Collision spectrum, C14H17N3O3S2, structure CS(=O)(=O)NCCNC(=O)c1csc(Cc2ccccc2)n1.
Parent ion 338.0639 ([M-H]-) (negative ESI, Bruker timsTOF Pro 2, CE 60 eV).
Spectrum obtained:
| m/z | rel. int. | ion |
|---|---|---|
| 63.9627 | 4 | O2S- |
| 78.9742 | 100 | HNO2S- |
| 93.9976 | 93 | CH4NO2S- |
| 116.0528 | 5 |  |
| 133.0123 | 19 |  |
| 133.0180 | 3 |  |
